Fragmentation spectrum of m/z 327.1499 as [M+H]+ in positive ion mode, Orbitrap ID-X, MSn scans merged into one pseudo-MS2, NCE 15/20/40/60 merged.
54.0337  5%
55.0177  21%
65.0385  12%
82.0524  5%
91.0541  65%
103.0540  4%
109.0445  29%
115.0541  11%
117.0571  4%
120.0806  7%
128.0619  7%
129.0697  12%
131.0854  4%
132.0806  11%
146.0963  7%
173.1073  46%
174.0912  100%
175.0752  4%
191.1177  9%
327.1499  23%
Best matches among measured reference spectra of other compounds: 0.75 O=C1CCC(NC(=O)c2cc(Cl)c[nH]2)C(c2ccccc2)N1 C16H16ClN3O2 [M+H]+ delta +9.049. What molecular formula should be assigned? C19H19FN2O2. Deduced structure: C(=O)(Cc1cccc(F)c1)NC1CCC(=O)NC1c1ccccc1.
